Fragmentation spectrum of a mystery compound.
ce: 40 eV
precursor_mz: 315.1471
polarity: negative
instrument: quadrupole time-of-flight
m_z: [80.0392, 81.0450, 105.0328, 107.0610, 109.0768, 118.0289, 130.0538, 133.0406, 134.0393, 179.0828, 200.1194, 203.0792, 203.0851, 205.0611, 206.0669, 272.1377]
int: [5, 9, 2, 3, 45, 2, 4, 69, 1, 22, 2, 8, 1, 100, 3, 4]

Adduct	[M-H]-
Formula	C16H20N4O3
Smiles	CCCc1cc(C(=O)Nc2ccc(NC(=O)COC)cc2)[nH]n1
